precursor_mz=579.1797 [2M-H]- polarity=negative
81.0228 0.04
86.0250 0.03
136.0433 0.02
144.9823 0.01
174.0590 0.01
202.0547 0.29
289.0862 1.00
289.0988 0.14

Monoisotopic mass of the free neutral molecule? 290.0936
Formula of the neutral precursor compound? C11H18N2O5S
Annotation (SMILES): CC(C)(C)NS(=O)(=O)c1ccc(C(=O)NCCO)o1
Putative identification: 5-(tert-butylsulfamoyl)-N-(2-hydroxyethyl)furan-2-carboxamide
Which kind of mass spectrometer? Bruker timsTOF Pro 2
Collision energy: stepped 20/40/60 eV
CCS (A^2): 219.1
